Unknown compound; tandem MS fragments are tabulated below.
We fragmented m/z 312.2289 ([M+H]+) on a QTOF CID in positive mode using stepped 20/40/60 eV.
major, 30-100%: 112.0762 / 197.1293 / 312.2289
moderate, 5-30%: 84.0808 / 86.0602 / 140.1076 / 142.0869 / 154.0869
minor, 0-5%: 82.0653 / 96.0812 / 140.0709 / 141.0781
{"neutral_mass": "311.2209", "precursor_ion": "C16H30N3O3+", "fragments": "197.1293 C10H17N2O2+, 154.0869 C8H12NO2+, 142.0869 C7H12NO2+, 140.1076 C8H14NO+, 112.0762 C6H10NO+, 86.0602 C4H8NO+, 84.0808 C5H10N+", "formula": "C16H29N3O3", "rdbe": "4", "groups": "amide, secondary amine, tertiary amine, morpholine, pyrrolidine", "smiles": "CC1CN(CC2CCCN2C(=O)C2CNCCO2)CC(C)O1", "name": "2,6-dimethyl-4-{[1-(morpholine-2-carbonyl)pyrrolidin-2-yl]methyl}morpholine"}
